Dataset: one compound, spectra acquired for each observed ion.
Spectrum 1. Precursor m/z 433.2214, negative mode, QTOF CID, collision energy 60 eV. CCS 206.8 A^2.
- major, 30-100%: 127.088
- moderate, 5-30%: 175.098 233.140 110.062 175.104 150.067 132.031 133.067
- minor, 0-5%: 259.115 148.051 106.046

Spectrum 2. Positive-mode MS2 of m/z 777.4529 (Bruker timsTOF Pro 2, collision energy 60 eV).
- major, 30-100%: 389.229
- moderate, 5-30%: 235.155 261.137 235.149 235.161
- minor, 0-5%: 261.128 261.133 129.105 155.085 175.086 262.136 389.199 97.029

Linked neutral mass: 388.2232 from 433.2214 as [M+HCOO]-, 388.2228 from 777.4529 as [2M+H]+
FORMULA	C19H28N6O3
FRAGMENTS	from the [2M+H]+ precursor, 389.229 C19H29N6O3+; 235.155 C12H19N4O+
SMILES	c1c(N2CCCOCC2)nnc2c1CN(C(=O)NC1CCC(C(N)=O)C1)CC2
